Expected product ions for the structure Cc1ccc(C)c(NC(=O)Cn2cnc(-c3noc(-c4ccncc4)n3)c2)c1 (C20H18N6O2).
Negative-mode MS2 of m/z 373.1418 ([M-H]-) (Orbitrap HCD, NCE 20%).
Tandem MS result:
199.0609 100
373.1395 63 = C20H17N6O2-
226.0716 25 = C11H8N5O-
212.0561 20 = C10H6N5O-
41.9979 9 = CNO-
122.0349 4 = C5H4N3O-
